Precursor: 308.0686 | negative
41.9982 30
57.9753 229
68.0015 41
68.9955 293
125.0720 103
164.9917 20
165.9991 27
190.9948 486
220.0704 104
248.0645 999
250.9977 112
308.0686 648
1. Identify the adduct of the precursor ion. [M-H]-
2. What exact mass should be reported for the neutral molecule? 309.0759
3. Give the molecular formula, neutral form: C11H14F3N3O2S
4. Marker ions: 41.9982 = cyanate
5. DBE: 5
6. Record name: 2,2-dimethyl-N-[5-oxo-6-(trifluoromethyl)-2,3,5,6-tetrahydroimidazo[2,1-b][1,3]thiazol-6-yl]propanamide
7. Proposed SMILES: CC(C)(C)C(=O)NC1(C(F)(F)F)N=C2SCCN2C1=O
8. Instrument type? Orbitrap ID-X
9. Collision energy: merged NCE 20/30/60
